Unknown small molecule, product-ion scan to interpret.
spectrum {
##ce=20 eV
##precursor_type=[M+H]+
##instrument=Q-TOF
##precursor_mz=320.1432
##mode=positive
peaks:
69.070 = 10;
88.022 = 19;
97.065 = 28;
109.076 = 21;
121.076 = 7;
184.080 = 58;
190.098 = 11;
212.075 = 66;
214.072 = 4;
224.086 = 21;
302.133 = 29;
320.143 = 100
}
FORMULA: C16H21N3O2S
SMILES: Cc1cccc(NC(=O)C2CSCN2C(=O)C2CCCC2)n1
